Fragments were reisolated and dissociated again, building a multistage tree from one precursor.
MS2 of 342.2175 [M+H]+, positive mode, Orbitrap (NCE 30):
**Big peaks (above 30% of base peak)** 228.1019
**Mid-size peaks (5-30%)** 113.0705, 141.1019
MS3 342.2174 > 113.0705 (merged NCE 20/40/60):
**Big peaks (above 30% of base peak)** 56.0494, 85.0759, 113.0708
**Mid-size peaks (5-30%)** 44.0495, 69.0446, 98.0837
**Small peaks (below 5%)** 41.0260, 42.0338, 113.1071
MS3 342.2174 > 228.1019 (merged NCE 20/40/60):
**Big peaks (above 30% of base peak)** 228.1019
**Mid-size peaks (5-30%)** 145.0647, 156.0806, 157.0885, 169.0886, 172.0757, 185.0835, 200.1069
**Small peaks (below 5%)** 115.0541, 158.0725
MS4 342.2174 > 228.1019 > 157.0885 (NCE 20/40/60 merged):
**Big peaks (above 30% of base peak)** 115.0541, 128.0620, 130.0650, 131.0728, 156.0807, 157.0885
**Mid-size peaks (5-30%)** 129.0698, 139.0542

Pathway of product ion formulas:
C20H28N3O2+ -(C15H19NO)-> C5H9N2O+
C20H28N3O2+ -(C6H14N2)-> C14H14NO2+ -(C3H3O2)-> C11H11N+
Question: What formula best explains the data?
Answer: C20H27N3O2
Question: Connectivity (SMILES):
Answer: CCn1cc(-c2ccc(OC)cc2)cc1C(=O)N1CCCN(C)CC1
Question: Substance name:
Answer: 1-[1-ETHYL-4-(4-METHOXYPHENYL)-1H-PYRROLE-2-CARBONYL]-4-METHYL-1,4-DIAZEPANE
